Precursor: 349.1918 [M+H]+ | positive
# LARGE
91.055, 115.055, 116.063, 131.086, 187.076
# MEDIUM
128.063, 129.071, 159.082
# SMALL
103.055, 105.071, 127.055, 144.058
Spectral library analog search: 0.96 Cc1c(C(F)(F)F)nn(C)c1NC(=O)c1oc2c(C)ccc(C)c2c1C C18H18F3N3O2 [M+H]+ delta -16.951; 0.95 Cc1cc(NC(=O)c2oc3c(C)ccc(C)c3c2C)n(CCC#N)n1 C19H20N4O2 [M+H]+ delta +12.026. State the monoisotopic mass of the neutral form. 348.1838. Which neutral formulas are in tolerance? C11H27ClF2N6O2 (-2.0 ppm), C22H24N2O2 (+2.1 ppm), C17H22F2N6 (-8.3 ppm); 41 CHNOPSFCl formulas within 10 ppm. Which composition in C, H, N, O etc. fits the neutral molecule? C22H24N2O2. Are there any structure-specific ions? 91.055 = benzyl/tropylium. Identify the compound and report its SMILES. Cc1ccc(C)c2c(C)c(C(=O)N3CC(N)C(c4ccccc4)C3)oc12. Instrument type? Bruker timsTOF Pro 2. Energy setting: 60 eV. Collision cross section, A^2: 188.8.
